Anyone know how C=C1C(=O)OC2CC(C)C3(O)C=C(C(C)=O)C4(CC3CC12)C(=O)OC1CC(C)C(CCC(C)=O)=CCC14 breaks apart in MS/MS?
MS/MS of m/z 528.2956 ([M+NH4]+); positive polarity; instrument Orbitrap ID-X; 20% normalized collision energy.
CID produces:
strong (>30%): 493.2589 [C30H37O6+] 177.1279 [C12H17O+] 159.1171 [C12H15+]
medium (5-30%): 511.2692 [C30H39O7+] 475.2484 [C30H35O5+] 457.2379 [C30H33O4+] 447.2538 [C29H35O4+] 431.2590 [C29H35O3+] 429.2436 [C29H33O3+] 299.1288 [C18H19O4+] 175.1122 [C12H15O+] 119.0857 [C9H11+]
